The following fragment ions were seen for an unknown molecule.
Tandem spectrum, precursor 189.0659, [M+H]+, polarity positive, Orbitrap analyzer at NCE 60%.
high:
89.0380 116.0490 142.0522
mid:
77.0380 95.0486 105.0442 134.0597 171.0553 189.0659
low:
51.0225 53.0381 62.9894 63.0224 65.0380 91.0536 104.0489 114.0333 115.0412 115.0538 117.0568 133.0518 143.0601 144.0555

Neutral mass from [M+H]+: 189.0659 - 1.0073 = 188.0586 Da.
Mass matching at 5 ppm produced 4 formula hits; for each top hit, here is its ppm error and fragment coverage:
C10H8N2O2 +0.2 ppm, 99%
C7H12ClF3 +3.5 ppm, 0%
C5H9ClN6 +4.8 ppm, 3%
C10H8N2O2 explains m/z 142.0522 as C9H6N2+, a fragment for which C5H9ClN6 has no subformula.
Fragment-based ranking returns C10H8N2O2; error = +0.2 ppm, RDBE = 8.
Fragment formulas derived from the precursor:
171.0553 C10H7N2O+, loss of water (H2O)
143.0601 C9H7N2+, loss of formic acid (or H2O + CO) (CH2O2)
142.0522 C9H6N2+, loss of CH3O2
77.0380 C6H5+, loss of C4H4N2O2; phenyl
Explained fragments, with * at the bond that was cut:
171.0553 *C(=O)c1ccn(-c2ccccc2)n1
143.0601 *c1ccn(-c2ccccc2)n1
142.0522 *c1ccn(-c2ccccc2)n1
77.0380 *c1ccccc1
Spectrum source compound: c1cccc(-n2ccc(C(=O)O)n2)c1, C10H8N2O2.
